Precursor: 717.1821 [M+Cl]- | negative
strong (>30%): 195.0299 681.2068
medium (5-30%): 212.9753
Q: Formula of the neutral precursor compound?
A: C31H38O17
Q: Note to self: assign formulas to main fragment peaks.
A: 681.2068 C31H37O17-, 195.0299 C9H7O5-
Q: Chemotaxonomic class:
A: Hydroxycinnamic acids and derivatives
Q: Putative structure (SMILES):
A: COc1cc(C=CC(=O)OC2C(O)C(CO)OC2(CO)OC2OC(COC(=O)c3ccc(O)cc3)C(O)C(O)C2O)cc(OC)c1OC
Q: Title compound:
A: Tenuifoliside A
Q: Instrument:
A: Orbitrap ID-X
Q: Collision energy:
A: NCE 15%
